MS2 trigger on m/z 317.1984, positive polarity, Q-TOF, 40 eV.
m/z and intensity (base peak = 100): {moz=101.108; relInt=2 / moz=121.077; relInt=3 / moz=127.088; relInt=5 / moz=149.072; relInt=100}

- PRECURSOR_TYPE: [M+H]+
- Which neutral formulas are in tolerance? C17H24N4O2 (+3.8 ppm), C17H32OS2 (+5.3 ppm), C14H28ClF3N2 (+5.7 ppm), C16H28O6 (+8.0 ppm), C22H24N2 (-8.9 ppm); 19 CHNOPSFCl formulas within 10 ppm
- From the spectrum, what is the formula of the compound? C17H24N4O2
- Can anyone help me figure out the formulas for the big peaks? 149.072 C8H9N2O+; 127.088 C6H11N2O+; 121.077 C7H9N2+
- Which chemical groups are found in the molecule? amide, urea, pyridine
- Structure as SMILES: Cc1ccc(NC(=O)N2CCCN(C(=O)C3CC3)CC2)c(C)n1
